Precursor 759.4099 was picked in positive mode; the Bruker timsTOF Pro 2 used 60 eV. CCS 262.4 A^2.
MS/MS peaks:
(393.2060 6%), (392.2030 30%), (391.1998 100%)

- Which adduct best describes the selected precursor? [2M+Na]+
- Formula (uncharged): C22H28N2O3
- Annotate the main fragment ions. 391.1998 C22H28N2NaO3+
- Equivalents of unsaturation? 10
